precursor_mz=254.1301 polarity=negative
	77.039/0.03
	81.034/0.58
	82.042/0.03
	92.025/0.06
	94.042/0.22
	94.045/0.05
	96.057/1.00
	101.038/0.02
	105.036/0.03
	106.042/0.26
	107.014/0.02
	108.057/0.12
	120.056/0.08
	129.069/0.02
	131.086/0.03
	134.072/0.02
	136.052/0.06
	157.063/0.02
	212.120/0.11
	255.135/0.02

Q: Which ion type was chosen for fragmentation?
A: [M-H]-
Q: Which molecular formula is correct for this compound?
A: C15H17N3O
Q: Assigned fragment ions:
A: 108.057 C5H6N3-; 106.042 C5H4N3-; 96.057 C4H6N3-; 94.042 C4H4N3-; 81.034 C5H5O-
Q: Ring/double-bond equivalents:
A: 9
Q: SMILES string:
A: Cn1nccc1NC(=O)CC1CC1c1ccccc1
Q: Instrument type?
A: Bruker timsTOF Pro 2
Q: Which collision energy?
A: 40 eV
Q: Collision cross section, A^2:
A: 165.9
